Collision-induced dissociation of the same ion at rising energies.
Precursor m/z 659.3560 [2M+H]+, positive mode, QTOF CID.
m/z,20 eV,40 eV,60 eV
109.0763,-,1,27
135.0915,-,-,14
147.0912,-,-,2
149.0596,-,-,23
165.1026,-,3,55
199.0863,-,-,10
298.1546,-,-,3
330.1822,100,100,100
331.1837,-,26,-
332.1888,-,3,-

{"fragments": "330.1822 C18H24N3O3+, 165.1026 C9H13N2O+, 149.0596 C9H9O2+, 135.0915 C8H11N2+, 109.0763 C6H9N2+", "formula": "C18H23N3O3", "smiles": "COCc1cccc(C(=O)NC2CCOC(c3cncn3C)C2)c1", "name": "3-(methoxymethyl)-N-[2-(1-methyl-1H-imidazol-5-yl)oxan-4-yl]benzamide"}
